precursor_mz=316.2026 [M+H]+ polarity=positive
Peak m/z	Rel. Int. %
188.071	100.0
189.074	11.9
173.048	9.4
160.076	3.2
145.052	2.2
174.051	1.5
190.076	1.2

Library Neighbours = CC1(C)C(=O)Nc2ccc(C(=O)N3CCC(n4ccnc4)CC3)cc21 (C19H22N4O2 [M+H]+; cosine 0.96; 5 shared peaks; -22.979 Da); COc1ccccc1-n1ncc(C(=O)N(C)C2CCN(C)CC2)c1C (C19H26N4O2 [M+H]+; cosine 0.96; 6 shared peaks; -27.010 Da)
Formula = C18H25N3O2
Precursor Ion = C18H26N3O2+
Fragments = 188.071 C11H10NO2+; 173.048 C10H7NO2+; 160.076 C10H10NO+
Smiles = COc1ccc2[nH]c(C)c(C(=O)NCC(C3CC3)N(C)C)c2c1
Instrument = Bruker timsTOF Pro 2
Collision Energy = 40 eV
Ccs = 181.0
